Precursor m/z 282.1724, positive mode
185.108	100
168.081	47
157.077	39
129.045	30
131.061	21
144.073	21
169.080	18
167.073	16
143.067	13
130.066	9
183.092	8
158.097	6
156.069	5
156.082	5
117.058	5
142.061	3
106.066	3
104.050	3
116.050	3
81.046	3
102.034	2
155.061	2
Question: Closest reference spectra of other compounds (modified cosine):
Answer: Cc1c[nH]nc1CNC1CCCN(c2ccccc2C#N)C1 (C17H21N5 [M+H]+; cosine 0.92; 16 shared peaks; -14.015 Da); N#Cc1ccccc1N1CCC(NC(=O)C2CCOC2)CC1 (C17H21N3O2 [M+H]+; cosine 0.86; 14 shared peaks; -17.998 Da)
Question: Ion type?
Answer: [M+H]+
Question: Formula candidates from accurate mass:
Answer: C12H27NO4S (-3.4 ppm), C16H19N5 (+3.8 ppm), C8H23N7O2S (+6.2 ppm), C15H23NO4 (+8.6 ppm); 14 CHNOPSFCl formulas within 10 ppm
Question: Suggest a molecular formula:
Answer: C16H19N5
Question: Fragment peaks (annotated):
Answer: 185.108 C12H13N2+, 168.081 C12H10N+, 157.077 C10H9N2+, 131.061 C8H7N2+, 129.045 C8H5N2+
Question: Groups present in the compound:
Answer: secondary amine; aniline nitrogen; nitrile; benzene ring; piperidine; pyrazole
Question: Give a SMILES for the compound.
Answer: N#Cc1ccccc1N1CCCC(NCc2cc[nH]n2)C1
Question: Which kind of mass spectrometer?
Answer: Bruker timsTOF Pro 2
Question: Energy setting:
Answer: 40 eV
